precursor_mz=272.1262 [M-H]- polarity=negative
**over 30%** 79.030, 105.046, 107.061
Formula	C12H15N7O
Fragments	107.061 C6H7N2-; 105.046 C6H5N2-; 79.030 C4H3N2-
Smiles	O=C(c1cc2n(n1)CCC2)N1CCCC1c1nnn[nH]1
Name	5-[(2S)-1-{4H,5H,6H-pyrrolo[1,2-b]pyrazole-2-carbonyl}pyrrolidin-2-yl]-1H-1,2,3,4-tetrazole
Instrument	Bruker timsTOF Pro 2
Collision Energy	40 eV
Ccs	161.7
